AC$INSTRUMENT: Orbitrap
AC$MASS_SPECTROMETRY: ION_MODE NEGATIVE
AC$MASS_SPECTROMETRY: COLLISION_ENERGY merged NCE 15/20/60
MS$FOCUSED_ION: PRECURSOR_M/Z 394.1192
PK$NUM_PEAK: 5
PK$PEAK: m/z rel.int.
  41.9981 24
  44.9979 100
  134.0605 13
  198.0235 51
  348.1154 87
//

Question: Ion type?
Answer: [M+HCOO]-
Question: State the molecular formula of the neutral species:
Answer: C15H19N5O3S
Question: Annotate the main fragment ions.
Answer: 198.0235 C8H8NO3S-, 134.0605 C8H8NO-, 41.9981 CNO-
Question: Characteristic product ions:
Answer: 41.9981 = cyanate
Question: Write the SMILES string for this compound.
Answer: Cc1ccc(S(=O)(=O)N2CCCC2c2nncn2C)cc1C(N)=O
